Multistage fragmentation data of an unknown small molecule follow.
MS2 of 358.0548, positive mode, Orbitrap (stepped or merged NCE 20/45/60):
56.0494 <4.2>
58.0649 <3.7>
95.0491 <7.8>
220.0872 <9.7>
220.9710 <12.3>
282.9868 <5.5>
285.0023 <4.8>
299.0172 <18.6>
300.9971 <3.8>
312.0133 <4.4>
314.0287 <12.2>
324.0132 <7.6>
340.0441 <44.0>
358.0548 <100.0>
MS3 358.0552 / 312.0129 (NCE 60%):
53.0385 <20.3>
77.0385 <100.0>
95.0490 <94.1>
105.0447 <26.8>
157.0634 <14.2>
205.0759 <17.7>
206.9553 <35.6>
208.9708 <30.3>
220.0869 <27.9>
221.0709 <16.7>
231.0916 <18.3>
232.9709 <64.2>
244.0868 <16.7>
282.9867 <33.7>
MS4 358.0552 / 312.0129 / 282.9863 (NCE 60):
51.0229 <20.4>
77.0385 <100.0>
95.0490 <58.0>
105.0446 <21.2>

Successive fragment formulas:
C17H17BrN3O+, minus C2H6O gives C15H11BrN3+, minus CH3N gives C14H8BrN2+
ADDUCT: [M+H]+
FORMULA: C17H16BrN3O
SMILES: c1(Br)ccc2nc(N(C)CCO)nc(-c3ccccc3)c2c1
